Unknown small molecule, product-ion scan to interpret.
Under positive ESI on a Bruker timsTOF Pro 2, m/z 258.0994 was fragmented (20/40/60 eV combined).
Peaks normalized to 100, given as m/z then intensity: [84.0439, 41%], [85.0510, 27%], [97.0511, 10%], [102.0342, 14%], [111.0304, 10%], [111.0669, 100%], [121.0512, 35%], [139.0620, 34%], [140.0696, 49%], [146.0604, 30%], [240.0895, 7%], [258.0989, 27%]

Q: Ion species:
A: [M+H]+
Q: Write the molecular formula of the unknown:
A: C12H11N5O2
Q: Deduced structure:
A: CC(Oc1ccc(C#N)cc1)C(=O)Nc1nnc[nH]1
